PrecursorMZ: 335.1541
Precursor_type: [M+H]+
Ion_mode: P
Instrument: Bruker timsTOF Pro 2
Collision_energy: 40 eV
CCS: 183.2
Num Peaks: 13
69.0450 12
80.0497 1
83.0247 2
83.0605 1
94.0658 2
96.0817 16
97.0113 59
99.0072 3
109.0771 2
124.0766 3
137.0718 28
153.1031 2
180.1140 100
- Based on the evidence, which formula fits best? C16H22N4O2S
- Enter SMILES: Cc1noc(C2CCN(CC(=O)N(C)Cc3cccs3)CC2)n1
